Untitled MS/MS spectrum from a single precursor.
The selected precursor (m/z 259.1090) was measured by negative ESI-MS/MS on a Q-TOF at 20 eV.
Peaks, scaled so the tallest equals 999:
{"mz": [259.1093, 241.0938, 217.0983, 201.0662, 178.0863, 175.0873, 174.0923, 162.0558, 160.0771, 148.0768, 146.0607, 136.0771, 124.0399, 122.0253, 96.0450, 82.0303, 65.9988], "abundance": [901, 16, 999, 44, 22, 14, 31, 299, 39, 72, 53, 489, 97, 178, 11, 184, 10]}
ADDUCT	[M-H]-
NEUTRAL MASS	260.1161
PRECURSOR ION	C14H15N2O3-
FORMULA	C14H16N2O3
SMILES	n1oc(C)cc1CC(=O)Nc1cc(CC)ccc1O
